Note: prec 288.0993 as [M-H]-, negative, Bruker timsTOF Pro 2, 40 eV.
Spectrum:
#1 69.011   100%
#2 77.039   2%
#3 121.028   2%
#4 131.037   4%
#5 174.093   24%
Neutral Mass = 289.1063
Formula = C14H15N3O4
Rdbe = 9
Groups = carboxylic acid; amide; benzene ring
Smiles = c1(C(=O)O)ccc(C(=O)NC(c2ncon2)C(C)C)cc1
